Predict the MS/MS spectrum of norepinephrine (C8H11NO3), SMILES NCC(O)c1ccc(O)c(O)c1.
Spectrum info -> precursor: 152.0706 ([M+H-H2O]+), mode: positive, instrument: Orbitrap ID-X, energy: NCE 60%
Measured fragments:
134.0598 4 C8H8NO+
123.0437 9 C7H7O2+
107.0488 30 C7H7O+
106.0648 11 C7H8N+
95.0488 100 C6H7O+
89.0382 20 C7H5+
81.0332 22 C5H5O+
80.0491 4
79.0539 65 C6H7+
77.0382 33 C6H5+
67.0413 4
63.0226 5 C5H3+
55.0176 8
53.0383 14
51.0227 12
